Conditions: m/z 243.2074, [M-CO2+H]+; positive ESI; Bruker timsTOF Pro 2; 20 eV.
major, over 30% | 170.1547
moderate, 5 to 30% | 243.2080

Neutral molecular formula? C14H26N2O4. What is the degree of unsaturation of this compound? 3. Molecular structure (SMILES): CC1CN(C(C(=O)NC(C)C(=O)O)C(C)C)CC(C)O1.
